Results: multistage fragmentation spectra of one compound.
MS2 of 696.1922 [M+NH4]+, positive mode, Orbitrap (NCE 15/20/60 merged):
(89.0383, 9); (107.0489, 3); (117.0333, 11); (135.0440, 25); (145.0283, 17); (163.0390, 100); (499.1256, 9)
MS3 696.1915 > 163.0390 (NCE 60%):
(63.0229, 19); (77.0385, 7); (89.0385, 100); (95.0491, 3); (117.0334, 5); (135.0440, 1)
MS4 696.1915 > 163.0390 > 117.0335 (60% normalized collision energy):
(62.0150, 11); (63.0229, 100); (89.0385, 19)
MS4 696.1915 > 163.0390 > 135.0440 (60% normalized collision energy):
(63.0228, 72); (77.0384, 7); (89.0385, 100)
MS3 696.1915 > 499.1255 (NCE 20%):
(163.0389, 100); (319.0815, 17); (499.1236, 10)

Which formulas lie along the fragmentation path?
C34H34NO15+ -(C25H27NO12)-> C9H7O3+ -(CH2O2)-> C8H5O+
C34H34NO15+ -(C25H27NO12)-> C9H7O3+ -(CO)-> C8H7O2+
C34H34NO15+ -(C9H11NO4)-> C25H23O11+
{"formula": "C34H30O15", "class": "Organooxygen compounds / Alcohols and polyols", "np_class": "Shikimates and Phenylpropanoids / Phenylpropanoids (C6-C3) / Cinnamic acids and derivatives", "smiles": "O=C(C=Cc1ccc(O)c(O)c1)OC1CC(O)(C(=O)O)CC(OC(=O)C=Cc2ccc(O)c(O)c2)C1OC(=O)C=Cc1ccc(O)c(O)c1", "name": "3,4,5-tricaffeoylquinic acid"}
